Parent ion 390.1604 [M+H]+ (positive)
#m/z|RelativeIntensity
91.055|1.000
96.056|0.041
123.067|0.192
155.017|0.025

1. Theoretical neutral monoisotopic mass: 389.1522
2. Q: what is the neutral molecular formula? C18H23N5O3S
3. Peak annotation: 123.067 C5H7N4+, 91.055 C7H7+
4. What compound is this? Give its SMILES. Cc1ccc(S(=O)(=O)NC(CC(C)C)c2nc(-c3ccn(C)n3)no2)cc1
5. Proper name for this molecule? 4-methyl-N-{3-methyl-1-[3-(1-methyl-1H-pyrazol-3-yl)-1,2,4-oxadiazol-5-yl]butyl}benzene-1-sulfonamide
6. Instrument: Bruker timsTOF Pro 2
7. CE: 60 eV
8. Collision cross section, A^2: 192.4
